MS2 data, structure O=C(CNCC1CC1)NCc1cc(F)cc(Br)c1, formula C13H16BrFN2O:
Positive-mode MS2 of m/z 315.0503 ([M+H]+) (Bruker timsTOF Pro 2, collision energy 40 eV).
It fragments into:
```
'84.0816' '10' C5H10N+
'108.0382' '3' C7H5F+
'147.0613' '2'
'186.9559' '100' C7H5BrF+
'203.9828' '14' C7H8BrFN+
'215.9825' '4' C8H8BrFN+
```
